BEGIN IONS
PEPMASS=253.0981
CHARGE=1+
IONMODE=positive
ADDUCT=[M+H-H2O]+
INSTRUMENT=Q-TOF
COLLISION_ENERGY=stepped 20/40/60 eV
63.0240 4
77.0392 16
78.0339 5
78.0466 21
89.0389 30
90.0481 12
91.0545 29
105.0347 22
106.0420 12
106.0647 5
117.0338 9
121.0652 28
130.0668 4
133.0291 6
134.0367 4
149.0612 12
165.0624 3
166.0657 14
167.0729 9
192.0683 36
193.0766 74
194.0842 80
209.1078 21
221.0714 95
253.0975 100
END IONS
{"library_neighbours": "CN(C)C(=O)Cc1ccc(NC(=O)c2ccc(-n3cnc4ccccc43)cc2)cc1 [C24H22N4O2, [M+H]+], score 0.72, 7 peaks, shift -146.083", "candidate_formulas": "C9H20Cl2N4O (-0.1 ppm), C15H14N2O3 (+3.5 ppm), C9H16F2N2O5 (-5.0 ppm), C8H11FN8O2 (+9.2 ppm); 28 CHNOPSFCl formulas within 10 ppm", "formula": "C15H14N2O3", "fragments": "221.0714 C14H9N2O+; 194.0842 C13H10N2+; 193.0766 C13H9N2+", "neutral_losses": "CH4O (methanol) to 221.0714", "diagnostic_ions": "105.0347 = benzoyl, 77.0392 = phenyl", "rdbe": "10", "name": "methyl 4-methyl-3-(pyridine-2-amido)benzoate", "smiles": "COC(=O)c1ccc(C)c(NC(=O)c2ccccn2)c1"}
